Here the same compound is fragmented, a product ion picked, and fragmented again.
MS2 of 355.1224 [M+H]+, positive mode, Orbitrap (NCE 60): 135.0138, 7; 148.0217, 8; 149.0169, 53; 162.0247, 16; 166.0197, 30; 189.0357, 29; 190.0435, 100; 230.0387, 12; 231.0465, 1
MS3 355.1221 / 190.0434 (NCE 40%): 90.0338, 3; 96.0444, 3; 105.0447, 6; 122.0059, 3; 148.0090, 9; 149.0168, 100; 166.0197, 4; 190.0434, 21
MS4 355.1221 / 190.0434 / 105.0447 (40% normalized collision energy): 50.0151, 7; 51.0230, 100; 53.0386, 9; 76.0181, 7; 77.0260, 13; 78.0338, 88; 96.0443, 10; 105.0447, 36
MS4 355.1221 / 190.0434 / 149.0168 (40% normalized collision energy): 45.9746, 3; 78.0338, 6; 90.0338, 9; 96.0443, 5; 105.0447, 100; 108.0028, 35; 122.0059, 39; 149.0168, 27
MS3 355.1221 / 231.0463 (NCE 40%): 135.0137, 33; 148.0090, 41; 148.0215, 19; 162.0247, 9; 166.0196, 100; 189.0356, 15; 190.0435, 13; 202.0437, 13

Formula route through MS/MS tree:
C18H19N4O2S+, minus C9H11NO2 gives C9H8N3S+, minus C2H3N gives C7H5N2S+
FORMULA: C18H18N4O2S
NAME: A2ti-2
SMILES: Cc1ccccc1OCc1nnc(SCC(N)=O)n1-c1ccccc1
